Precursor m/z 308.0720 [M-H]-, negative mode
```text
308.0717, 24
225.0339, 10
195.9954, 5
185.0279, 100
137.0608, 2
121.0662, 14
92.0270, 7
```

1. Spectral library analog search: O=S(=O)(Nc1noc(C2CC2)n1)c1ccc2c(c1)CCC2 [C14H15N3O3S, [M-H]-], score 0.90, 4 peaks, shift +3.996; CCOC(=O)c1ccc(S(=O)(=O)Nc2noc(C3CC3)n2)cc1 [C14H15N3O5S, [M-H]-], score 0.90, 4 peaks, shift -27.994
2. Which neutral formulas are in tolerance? C11H9F2N7O2 (+2.3 ppm), C11H20NO5PS (-2.3 ppm), C13H15N3O4S (+3.1 ppm), C7H15ClF3N5O3 (-7.4 ppm), C8H19ClF2N3O3P (-9.0 ppm); 57 CHNOPSFCl formulas within 10 ppm
3. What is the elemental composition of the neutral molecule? C13H15N3O4S
4. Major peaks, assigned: 185.0279 C8H9O3S-, 121.0662 C8H9O-, 92.0270 C4H2N3-
5. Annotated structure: CCOc1cccc(S(=O)(=O)Nc2noc(C3CC3)n2)c1
6. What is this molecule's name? N-(5-cyclopropyl-1,2,4-oxadiazol-3-yl)-3-ethoxybenzene-1-sulfonamide
7. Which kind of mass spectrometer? Bruker timsTOF Pro 2
8. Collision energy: 20/40/60 eV combined
